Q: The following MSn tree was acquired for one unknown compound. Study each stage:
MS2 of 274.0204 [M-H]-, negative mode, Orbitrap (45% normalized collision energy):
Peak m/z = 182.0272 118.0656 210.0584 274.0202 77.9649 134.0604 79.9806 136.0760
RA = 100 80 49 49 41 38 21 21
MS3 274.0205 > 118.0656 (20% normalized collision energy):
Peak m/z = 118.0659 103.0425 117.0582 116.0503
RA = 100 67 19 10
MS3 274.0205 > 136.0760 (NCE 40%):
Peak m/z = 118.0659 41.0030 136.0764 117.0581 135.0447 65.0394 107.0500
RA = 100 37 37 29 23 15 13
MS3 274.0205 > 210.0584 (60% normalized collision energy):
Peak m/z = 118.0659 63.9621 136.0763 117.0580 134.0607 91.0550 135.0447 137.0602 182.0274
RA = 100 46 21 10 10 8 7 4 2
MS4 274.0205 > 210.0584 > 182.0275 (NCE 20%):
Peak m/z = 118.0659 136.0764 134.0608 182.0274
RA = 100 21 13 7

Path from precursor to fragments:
C10H12NO4S2- -(O2S)-> C10H12NO2S- -(C2H4)-> C8H8NO2S-
{"formula": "C10H13NO4S2", "class": "Thiochromanes", "smiles": "Cc1cc2c(cc1S(N)(=O)=O)S(=O)(=O)CCC2", "name": "meticrane"}
